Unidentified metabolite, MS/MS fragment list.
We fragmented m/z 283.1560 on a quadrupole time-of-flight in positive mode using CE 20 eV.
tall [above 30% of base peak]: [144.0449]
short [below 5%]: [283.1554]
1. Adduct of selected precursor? [M+H]+
2. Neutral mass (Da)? 282.1481
3. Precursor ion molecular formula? C16H19N4O+
4. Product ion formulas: 144.0449 C9H6NO+
5. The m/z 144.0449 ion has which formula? C9H6NO+
6. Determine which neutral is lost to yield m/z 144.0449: C7H13N3
7. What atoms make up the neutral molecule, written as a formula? C16H18N4O
8. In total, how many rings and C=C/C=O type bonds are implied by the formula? 10
9. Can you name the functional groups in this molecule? amide, benzene ring, indole, pyrazole
10. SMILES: Cn1cc(CCCNC(=O)c2ccc3cc[nH]c3c2)cn1
